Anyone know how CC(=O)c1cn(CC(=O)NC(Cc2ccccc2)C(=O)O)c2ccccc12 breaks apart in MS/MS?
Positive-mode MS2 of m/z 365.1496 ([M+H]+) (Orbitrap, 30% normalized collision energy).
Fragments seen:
m/z | 323.139 | 277.134 | 249.138 | 186.079 | 185.071 | 172.076 | 130.065
norm. int. | 11 | 50 | 2 | 16 | 9 | 31 | 100
ann | C19H19N2O3+ | C18H17N2O+ | C17H17N2+ | C11H10N2O+ | C11H9N2O+ | C11H10NO+ | C9H8N+
